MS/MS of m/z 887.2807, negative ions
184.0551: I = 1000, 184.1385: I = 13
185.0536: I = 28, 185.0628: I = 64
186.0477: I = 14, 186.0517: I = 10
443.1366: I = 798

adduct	[2M-H]-
formula	C19H23F3N4O3S
fragments	184.0551 C7H10N3OS-
groups	alcohol; urea; benzene ring; trifluoromethyl
smiles	C1COCCC1c1nnc(NC(=O)NCC(CO)Cc2ccccc2C(F)(F)F)s1
instrument	Bruker timsTOF Pro 2
collision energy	40 eV
ccs	297.5
